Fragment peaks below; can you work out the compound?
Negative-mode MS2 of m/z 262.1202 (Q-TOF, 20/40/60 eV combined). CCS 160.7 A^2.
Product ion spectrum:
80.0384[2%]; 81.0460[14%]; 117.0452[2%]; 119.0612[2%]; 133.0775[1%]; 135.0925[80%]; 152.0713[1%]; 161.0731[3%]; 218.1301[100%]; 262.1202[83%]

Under [M-H]-, neutral M equals 262.1202 + 1.0073 = 263.1275 Da.
Mass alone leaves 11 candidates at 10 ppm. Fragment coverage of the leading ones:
C13H17N3O3 +1.8 ppm, 100%
C10H18FN3O4 -2.5 ppm, 98%
C11H22NO4P -4.4 ppm, 60%
C7H18N7O2P +5.8 ppm, 99%
Final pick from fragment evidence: C13H17N3O3, at +1.8 ppm, RDBE 7.
Breaking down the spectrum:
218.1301 C12H16N3O-, loss of carbon dioxide (CO2)
161.0731 C9H9N2O-, loss of C4H7NO2
135.0925 C8H11N2-, loss of C5H5NO3
81.0460 C4H5N2-, loss of C9H11NO3
Proposed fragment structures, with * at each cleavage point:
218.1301 *C1CCC(=O)N(C2CC2)C1c1cncn1C
81.0460 *c1cncn1C
Taken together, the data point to C1CC1N1C(=O)CCC(C(=O)O)C1c1cncn1C (C13H17N3O3).
